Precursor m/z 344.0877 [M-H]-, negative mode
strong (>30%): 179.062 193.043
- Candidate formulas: C17H16FN3O2S (+0.7 ppm), C12H11F4N7O (-3.3 ppm), C22H13F2NO (-4.5 ppm); 38 CHNOPSFCl formulas within 5 ppm
- What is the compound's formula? C17H16FN3O2S
- Compute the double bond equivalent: 11
- Notes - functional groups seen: urea; benzene ring; furan; thiazole; aryl fluoride
- What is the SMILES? Cc1nc(-c2ccco2)sc1CNC(=O)NCc1ccc(F)cc1
- Instrument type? Orbitrap ID-X
- Energy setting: 20% (normalized)
